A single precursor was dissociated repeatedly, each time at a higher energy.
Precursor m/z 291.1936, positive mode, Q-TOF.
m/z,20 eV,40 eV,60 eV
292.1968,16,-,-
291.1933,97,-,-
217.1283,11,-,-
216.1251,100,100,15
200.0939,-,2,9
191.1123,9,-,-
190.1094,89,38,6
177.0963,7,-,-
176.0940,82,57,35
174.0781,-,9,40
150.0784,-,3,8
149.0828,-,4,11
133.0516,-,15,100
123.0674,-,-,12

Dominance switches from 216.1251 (C11H14N5+) to 133.0516 (C6H5N4+) across the collision energy range.
Q: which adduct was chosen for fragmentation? [M+H]+. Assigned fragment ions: 216.1251 C11H14N5+; 190.1094 C9H12N5+; 176.0940 C8H10N5+; 174.0781 C8H8N5+; 133.0516 C6H5N4+. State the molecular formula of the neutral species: C14H22N6O. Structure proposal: COCCN1CCN(c2ncnc3c2cnn3C)CC1C.
